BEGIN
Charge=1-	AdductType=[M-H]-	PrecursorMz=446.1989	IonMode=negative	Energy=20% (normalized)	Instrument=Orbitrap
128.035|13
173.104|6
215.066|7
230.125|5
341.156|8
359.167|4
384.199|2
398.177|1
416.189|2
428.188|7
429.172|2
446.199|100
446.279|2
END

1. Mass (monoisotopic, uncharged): 447.2078
2. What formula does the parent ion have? C16H28N7O8-
3. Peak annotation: 428.188 C16H26N7O7-; 359.167 C13H23N6O6-; 341.156 C13H21N6O5-; 215.066 C8H11N2O5-; 128.035 C5H6NO3-
4. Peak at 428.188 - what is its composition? C16H26N7O7-
5. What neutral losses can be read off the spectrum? H2O (water) to 428.188, C3H5NO2 (a serine residue) to 359.167
6. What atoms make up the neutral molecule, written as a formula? C16H29N7O8
7. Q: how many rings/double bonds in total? 6
8. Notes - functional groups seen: carboxylic acid, amide, alcohol, primary amine, guanidine
9. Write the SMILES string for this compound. NC(N)=NCCCC(N)C(=O)NCC(=O)NC(CCC(=O)O)C(=O)NC(CO)C(=O)O
10. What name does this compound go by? Arg-gly-glu-ser
